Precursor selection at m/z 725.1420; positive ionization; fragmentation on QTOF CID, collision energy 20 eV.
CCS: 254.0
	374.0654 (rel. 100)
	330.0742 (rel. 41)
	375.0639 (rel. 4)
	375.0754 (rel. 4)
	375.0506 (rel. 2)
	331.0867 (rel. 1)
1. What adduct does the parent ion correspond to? [2M+Na]+
2. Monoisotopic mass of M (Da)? 351.0752
3. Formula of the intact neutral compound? C14H16F3NO4S
